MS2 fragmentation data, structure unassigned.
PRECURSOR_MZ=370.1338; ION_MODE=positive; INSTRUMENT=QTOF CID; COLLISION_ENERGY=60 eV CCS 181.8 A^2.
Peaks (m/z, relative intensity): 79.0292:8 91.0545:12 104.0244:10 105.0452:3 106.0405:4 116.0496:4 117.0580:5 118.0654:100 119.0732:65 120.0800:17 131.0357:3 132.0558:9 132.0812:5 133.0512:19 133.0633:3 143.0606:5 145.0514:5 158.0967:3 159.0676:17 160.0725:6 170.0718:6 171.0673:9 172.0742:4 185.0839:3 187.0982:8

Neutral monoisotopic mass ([M+H]+): 370.1338 - 1.0073 = 369.1265 Da
We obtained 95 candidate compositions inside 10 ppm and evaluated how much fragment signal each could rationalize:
C16H13F2N9 +0.9 ppm, 100%
C18H19N5O2S +1.6 ppm, 98%
C13H14F3N9O -2.2 ppm, 100%
C15H18ClF2N7 -4.1 ppm, 100%
C15H17F2N5O4 +4.5 ppm, 100%
C16H13F2N9 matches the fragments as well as C18H19N5O2S; still, the formula is C18H19N5O2S (+1.6 ppm, RDBE 12).
Going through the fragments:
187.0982 C10H11N4+, loss of C8H9NO2S
171.0673 C9H7N4+, loss of C9H13NO2S
159.0676 C8H7N4+, loss of C10H13NO2S
133.0512 C6H5N4+, loss of C12H15NO2S
132.0558 C7H6N3+, loss of C11H14N2O2S
119.0732 C8H9N+, loss of C10H11N4O2S
118.0654 C8H8N+, loss of C10H12N4O2S
104.0244 C5H2N3+, loss of C13H18N2O2S
91.0545 C7H7+, loss of C11H13N5O2S; benzyl/tropylium
Putative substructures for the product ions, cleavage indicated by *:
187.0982 *C1CCCN(c2nccnc2C#N)C1
171.0673 *CCCN(C*)c1nccnc1C#N
119.0732 *N1CCc2ccccc21
118.0654 *N1CCc2ccccc21
The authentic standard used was 3-[3-(2,3-dihydro-1H-indole-1-sulfonyl)piperidin-1-yl]pyrazine-2-carbonitrile, C18H19N5O2S, SMILES C1CC(S(=O)(=O)N2CCc3ccccc32)CN(c2nccnc2C#N)C1.
Similar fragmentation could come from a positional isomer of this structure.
